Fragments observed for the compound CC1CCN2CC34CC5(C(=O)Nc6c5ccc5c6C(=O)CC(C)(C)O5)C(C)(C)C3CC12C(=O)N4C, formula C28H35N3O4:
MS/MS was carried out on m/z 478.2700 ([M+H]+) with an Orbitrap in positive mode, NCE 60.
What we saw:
[148.1120,331] <C10H14N+>
[152.1432,351] <C10H18N+>
[161.1200,211] <C11H15N+>
[166.1102,198] <C9H14N2O+>
[176.1436,1000] <C12H18N+>
[188.1435,516] <C13H18N+>
[244.0972,384] <C14H14NO3+>
[299.1399,241]
[353.1866,304] <C21H25N2O3+>
[419.2343,208] <C26H31N2O3+>
[422.2082,184] <C24H28N3O4+>
[478.2717,825] <C28H36N3O4+>
